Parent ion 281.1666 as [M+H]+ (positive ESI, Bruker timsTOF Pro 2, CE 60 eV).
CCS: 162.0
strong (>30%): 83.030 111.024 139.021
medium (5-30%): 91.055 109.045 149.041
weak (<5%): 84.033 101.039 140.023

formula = C15H21FN2O2
smiles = CCOc1c(F)cccc1C(=O)N1CC(C)NC(C)C1
